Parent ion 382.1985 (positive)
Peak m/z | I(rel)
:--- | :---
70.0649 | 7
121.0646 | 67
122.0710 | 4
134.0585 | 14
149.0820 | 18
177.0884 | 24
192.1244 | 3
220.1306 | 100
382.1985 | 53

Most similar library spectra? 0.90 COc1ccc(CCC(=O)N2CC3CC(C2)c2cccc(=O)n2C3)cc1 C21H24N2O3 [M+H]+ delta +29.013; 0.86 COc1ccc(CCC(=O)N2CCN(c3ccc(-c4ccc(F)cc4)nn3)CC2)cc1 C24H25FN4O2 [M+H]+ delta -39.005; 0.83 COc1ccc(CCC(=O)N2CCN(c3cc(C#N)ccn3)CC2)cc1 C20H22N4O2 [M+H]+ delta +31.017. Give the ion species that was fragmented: [M+H]+. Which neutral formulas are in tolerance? C15H28FN3O7 (+0.2 ppm), C19H23N7O2 (-0.3 ppm), C12H28F4N5O2P (-1.2 ppm), C13H29Cl2N9 (-2.8 ppm), C16H24FN7O3 (-3.3 ppm); 27 CHNOPSFCl formulas within 5 ppm. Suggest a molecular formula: C19H23N7O2. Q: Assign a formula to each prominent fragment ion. 220.1306 C9H14N7+; 177.0884 C7H9N6+; 121.0646 C8H9O+; 70.0649 C4H8N+. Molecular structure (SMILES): COc1ccc(CCC(=O)N2CCN(c3ncnc4c3nnn4C)CC2)cc1. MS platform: Orbitrap ID-X. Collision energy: merged NCE 20/30/60.
